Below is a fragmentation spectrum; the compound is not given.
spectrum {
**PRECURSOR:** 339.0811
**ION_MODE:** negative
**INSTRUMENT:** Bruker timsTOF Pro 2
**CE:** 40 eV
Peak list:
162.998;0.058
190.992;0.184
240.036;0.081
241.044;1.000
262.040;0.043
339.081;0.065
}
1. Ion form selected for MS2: [M-H]-
2. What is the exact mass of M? 340.0882
3. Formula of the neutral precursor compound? C18H16N2O3S
4. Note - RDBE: 12
5. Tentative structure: O=C(Nc1nc2ccc(Oc3ccccc3)cc2s1)C1CCCO1
